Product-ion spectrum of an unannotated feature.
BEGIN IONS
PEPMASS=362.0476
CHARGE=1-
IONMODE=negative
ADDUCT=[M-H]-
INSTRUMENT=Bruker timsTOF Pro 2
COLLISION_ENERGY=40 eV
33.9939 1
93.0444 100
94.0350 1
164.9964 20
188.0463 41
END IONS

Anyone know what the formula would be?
C17H15Cl2N3O2
Tentative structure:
C(=O)(Nc1ccncc1)C1CCCN1C(=O)c1cc(Cl)ccc1Cl
